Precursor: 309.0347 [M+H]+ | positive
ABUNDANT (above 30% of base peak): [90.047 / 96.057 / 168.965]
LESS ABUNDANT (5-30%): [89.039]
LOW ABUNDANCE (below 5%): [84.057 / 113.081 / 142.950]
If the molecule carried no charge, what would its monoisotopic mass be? 308.0273
Which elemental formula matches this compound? C12H13BrN4O
Main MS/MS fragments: 168.965 C7H6Br+; 96.057 C4H6N3+; 90.047 C7H6+; 89.039 C7H5+; 84.057 C3H6N3+
Functional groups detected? amide, benzene ring, aryl bromide
Propose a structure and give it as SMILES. C(C(=O)NCc1n[nH]c(C)n1)c1cccc(Br)c1
What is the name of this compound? 2-(3-bromophenyl)-N-[(5-methyl-1H-1,2,4-triazol-3-yl)methyl]acetamide
Instrument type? Bruker timsTOF Pro 2
Which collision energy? 60 eV
Collision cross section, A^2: 166.2
